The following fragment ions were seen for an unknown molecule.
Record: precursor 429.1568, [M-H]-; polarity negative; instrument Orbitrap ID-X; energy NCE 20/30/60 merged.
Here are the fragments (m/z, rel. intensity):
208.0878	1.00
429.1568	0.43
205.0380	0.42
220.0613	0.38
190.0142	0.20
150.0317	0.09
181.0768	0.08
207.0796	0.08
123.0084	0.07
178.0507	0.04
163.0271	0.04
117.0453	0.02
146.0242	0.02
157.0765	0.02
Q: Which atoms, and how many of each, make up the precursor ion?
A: C24H21N4O4-
Q: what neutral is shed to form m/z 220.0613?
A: C13H11N3
Q: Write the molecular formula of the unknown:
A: C24H22N4O4
Q: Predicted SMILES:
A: COc1ccc(C(=O)NCC(=O)Nc2ccc(-n3cnc4ccccc43)cc2)cc1OC
